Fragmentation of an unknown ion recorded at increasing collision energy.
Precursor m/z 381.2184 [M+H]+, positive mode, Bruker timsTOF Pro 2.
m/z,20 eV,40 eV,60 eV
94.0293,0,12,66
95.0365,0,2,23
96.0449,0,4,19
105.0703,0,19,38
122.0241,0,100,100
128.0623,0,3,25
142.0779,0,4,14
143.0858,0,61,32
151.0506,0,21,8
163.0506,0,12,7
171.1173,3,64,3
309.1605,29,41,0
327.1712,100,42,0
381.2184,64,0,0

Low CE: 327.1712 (C19H23N2O3+) most intense. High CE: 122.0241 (C6H4NO2+) most intense.
Interpreted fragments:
327.1712 C19H23N2O3+; 309.1605 C19H21N2O2+; 171.1173 C13H15+; 163.0506 C8H7N2O2+; 151.0506 C7H7N2O2+; 143.0858 C11H11+; 142.0779 C11H10+; 128.0623 C10H8+
Chemical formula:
C23H28N2O3
SMILES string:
Cc1ccc(CC2(O)CCN(C(=O)c3ccnc(OC4CCC4)c3)CC2)cc1
